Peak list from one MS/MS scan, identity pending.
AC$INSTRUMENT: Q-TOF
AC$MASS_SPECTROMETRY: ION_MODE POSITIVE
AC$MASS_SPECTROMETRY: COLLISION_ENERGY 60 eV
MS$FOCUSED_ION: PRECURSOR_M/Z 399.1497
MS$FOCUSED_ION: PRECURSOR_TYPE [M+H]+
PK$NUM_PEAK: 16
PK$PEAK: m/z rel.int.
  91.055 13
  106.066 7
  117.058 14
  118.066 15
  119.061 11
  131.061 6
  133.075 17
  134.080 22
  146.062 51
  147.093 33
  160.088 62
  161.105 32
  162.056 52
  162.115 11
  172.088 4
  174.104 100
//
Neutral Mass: 398.1413
Precursor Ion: C20H23N4O3S+
Fragments: 174.104 C10H12N3+, 160.088 C9H10N3+, 147.093 C9H11N2+, 146.062 C6H12NOS+, 133.075 C8H9N2+, 118.066 C8H8N+, 117.058 C8H7N+, 91.055 C7H7+
Diagnostic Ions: 91.055 = benzyl/tropylium
Formula: C20H22N4O3S
Smiles: CN1C(=O)Cc2cc(S(=O)(=O)N3C4C=C(c5ccnn5C)CC3CC4)ccc21
